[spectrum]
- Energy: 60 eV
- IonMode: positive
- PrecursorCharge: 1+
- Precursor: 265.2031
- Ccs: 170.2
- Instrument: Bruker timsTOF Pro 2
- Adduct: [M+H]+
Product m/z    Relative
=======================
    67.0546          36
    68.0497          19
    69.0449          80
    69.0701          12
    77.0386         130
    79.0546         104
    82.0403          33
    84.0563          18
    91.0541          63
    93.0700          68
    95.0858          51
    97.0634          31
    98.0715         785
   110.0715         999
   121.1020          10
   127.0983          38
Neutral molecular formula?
C14H24N4O
Which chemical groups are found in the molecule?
amide
Deduced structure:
Cn1cnnc1CCNC(=O)CCC1CCCCC1
Substance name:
3-cyclohexyl-N-[2-(4-methyl-4H-1,2,4-triazol-3-yl)ethyl]propanamide
